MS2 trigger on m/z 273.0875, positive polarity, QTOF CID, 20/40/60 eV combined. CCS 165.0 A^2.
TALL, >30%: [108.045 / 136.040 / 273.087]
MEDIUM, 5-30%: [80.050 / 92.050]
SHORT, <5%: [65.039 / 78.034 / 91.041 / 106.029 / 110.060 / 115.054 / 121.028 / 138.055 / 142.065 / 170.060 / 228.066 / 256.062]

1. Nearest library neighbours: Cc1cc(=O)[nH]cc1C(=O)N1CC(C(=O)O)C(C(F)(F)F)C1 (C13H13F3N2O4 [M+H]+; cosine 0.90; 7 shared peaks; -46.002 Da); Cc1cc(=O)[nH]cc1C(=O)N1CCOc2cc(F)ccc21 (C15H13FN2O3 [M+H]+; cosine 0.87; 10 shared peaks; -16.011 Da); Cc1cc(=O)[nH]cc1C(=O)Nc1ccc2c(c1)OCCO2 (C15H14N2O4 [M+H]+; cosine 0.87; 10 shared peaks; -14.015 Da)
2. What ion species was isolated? [M+H]+
3. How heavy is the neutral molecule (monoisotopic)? 272.0797
4. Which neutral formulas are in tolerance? C9H15F3N2O2S (-1.5 ppm), C14H12N2O4 (+1.9 ppm), C11H19ClF2OS (-4.0 ppm), C11H16ClF3O2 (+4.2 ppm), C13H17ClO4 (-4.8 ppm); 36 CHNOPSFCl formulas within 10 ppm
5. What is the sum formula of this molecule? C14H12N2O4
6. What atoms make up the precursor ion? C14H13N2O4+
7. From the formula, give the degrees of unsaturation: 10
8. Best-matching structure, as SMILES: Cc1cc(=O)[nH]cc1C(=O)Nc1ccc2c(c1)OCO2
